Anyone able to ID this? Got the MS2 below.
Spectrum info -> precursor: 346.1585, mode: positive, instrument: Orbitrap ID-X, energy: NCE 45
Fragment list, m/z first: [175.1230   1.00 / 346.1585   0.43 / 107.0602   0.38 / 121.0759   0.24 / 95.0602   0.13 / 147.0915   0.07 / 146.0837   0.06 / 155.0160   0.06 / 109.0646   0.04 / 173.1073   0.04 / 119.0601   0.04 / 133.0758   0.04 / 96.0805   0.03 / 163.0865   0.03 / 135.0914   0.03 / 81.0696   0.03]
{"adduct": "[M+H]+", "formula": "C18H23N3O2S", "smiles": "c1cccnc1N1CCC(CNS(=O)(=O)c2cccc(C)c2)CC1"}
